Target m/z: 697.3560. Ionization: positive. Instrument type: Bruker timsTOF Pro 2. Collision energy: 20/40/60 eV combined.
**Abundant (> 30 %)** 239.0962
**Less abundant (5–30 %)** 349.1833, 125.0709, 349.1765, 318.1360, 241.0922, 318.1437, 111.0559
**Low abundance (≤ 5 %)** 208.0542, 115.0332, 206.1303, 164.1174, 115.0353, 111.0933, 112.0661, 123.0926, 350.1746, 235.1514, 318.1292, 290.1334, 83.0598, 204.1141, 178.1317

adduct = [2M+H]+
formula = C16H24N6OS
smiles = CCc1nnc(CNC2CC(=O)N(C)C2c2c(C)nn(C)c2C)s1
